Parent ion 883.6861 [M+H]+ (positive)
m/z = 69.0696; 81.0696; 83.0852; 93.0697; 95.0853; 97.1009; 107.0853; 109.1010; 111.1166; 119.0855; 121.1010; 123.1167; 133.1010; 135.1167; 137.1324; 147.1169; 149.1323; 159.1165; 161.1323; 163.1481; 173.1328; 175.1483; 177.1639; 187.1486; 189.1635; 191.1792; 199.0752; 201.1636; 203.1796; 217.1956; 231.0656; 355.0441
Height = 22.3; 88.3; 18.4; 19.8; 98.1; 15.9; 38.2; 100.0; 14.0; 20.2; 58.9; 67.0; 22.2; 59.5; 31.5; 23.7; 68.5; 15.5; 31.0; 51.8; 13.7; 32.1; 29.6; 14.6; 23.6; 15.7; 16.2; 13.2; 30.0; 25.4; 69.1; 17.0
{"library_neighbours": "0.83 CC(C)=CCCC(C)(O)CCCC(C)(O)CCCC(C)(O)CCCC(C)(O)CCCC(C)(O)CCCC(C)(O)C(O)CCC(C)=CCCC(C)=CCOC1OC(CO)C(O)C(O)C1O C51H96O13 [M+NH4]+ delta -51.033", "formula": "C51H94O11", "fragments": "149.1323 C11H17+; 109.1010 C8H13+; 81.0696 C6H9+", "groups": "alcohol, glycoside, prenyl", "smiles": "C(CC(C)=CCCC(C)=CCCC(C)=CCOC1OC(CO)C(O)C(O)C1O)CC(C)(O)CCCC(C)(O)CCCC(C)(O)CCCC(C)(O)CCCC(C)(O)CCC=C(C)C", "instrument": "Orbitrap ID-X", "collision_energy": "30% (normalized)"}
